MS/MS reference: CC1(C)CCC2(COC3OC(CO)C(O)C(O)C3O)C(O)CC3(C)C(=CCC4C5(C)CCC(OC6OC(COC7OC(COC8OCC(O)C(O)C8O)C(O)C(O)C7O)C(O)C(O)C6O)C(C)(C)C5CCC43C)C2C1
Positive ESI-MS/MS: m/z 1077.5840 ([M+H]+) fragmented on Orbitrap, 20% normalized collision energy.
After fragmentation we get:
strong (>30%): 85.0281 [C4H5O2+] 145.0497 [C6H9O4+] 163.0602 [C6H11O5+] 295.1034 [C11H19O9+] 325.1130 [C12H21O10+] 405.3508 423.3617
